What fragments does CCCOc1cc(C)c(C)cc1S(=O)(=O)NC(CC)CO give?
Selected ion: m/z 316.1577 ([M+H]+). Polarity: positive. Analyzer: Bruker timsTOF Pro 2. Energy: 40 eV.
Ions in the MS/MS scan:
      m/z    Height assignment
  169.032       100  C8H9O2S+
  165.037        23   C9H9OS+
  153.037        26   C8H9OS+
  141.037        95   C7H9OS+
  137.060        19
  125.042        34    C7H9S+
  123.081        14   C8H11O+
  123.027        12    C7H7S+
   93.070        15     C7H9+
   92.062        16     C7H8+
   91.054        27     C7H7+
   79.055        13
CCS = 172.1
